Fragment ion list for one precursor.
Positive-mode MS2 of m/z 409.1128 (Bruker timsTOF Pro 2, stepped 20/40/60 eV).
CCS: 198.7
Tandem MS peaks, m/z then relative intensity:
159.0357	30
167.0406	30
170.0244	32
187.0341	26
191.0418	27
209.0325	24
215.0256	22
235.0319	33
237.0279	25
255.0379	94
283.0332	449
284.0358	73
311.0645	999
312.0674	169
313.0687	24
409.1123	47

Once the [M+H]+ adduct is accounted for, M = 409.1128 - 1.0073 = 408.1055 Da.
Formula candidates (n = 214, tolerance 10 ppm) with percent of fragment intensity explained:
C13H13FN10O5 +0.2 ppm, 100%
C14H17N8O5P -1.1 ppm, 100%
C18H15F3N4O4 +2.4 ppm, 100%
Same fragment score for C18H15F3N4O4 and C13H13FN10O5; reported formula C18H15F3N4O4 (error +2.4 ppm, RDBE 12).
My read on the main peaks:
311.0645 C14H10F3N2O3+, loss of C4H6N2O
283.0332 C12H6F3N2O3+, loss of C6H10N2O
255.0379 C11H6F3N2O2+, loss of C7H10N2O2
235.0319 C11H5F2N2O2+, loss of C7H11FN2O2
Observed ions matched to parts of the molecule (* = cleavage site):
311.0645 *C(=O)c1ccc(-n2ncc(C(=O)OCC)c2C(F)(F)F)cc1
283.0332 *OC(=O)c1cnn(-c2ccc(C(*)=O)cc2)c1C(F)(F)F
255.0379 *OC(=O)c1cnn(-c2ccc(*)cc2)c1C(F)(F)F
The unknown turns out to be ethyl 1-(4-{[(1,2-oxazol-3-yl)methyl]carbamoyl}phenyl)-5-(trifluoromethyl)-1H-pyrazole-4-carboxylate; its formula is C18H15F3N4O4 and its SMILES is CCOC(=O)c1cnn(-c2ccc(C(=O)NCc3ccon3)cc2)c1C(F)(F)F.
